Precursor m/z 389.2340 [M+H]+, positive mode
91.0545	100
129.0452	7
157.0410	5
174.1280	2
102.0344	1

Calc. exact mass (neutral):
388.2263
Formula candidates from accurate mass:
C24H28N4O (+1.1 ppm), C18H35F3O3S (+2.1 ppm), C15H34ClFN4O4 (+3.8 ppm), C17H25FN10 (+5.0 ppm); 54 CHNOPSFCl formulas within 10 ppm
Candidate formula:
C24H28N4O
Annotation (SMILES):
CCCN(C(=O)c1cccc2nccnc12)C1CCN(Cc2ccccc2)CC1
Instrument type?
Bruker timsTOF Pro 2
Energy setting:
60 eV
CCS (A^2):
193.3
